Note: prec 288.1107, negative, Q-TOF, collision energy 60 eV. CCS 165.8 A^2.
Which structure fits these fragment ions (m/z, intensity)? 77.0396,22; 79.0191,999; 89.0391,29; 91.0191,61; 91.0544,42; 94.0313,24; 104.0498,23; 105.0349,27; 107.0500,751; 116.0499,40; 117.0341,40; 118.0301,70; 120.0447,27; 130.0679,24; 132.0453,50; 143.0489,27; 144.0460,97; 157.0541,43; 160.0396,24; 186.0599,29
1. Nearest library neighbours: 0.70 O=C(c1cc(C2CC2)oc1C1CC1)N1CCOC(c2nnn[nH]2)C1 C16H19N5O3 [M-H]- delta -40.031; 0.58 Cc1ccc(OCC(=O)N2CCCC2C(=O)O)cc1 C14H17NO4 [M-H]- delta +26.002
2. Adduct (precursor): [M-H]-
3. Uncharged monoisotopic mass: 289.1175
4. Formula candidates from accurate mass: C13H15N5O3 (+1.7 ppm), C11H20N3O4P (-4.0 ppm), C7H20ClN5O5 (+9.3 ppm); 26 CHNOPSFCl formulas within 10 ppm
5. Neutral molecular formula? C13H15N5O3
6. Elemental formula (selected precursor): C13H14N5O3-
7. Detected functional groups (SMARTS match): amide; morpholine; furan
8. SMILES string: O=C(c1ccoc1C1CC1)N1CCOC(c2nnn[nH]2)C1
